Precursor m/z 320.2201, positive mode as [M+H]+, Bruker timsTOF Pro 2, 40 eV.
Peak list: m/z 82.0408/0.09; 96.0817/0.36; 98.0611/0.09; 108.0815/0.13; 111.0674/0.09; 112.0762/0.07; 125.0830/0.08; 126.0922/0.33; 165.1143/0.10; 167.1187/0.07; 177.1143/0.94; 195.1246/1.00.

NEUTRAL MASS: 319.2121
PRECURSOR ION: C15H26N7O+
FRAGMENTS: 195.1246 C9H15N4O+, 177.1143 C9H13N4+, 126.0922 C7H12NO+, 108.0815 C7H10N+, 96.0817 C6H10N+
FORMULA: C15H25N7O
RDBE: 7
GROUPS: alcohol; tertiary amine; piperidine
SMILES: CC(C)(C)n1ncnc1CN1CCCC(O)(Cn2ccnn2)C1
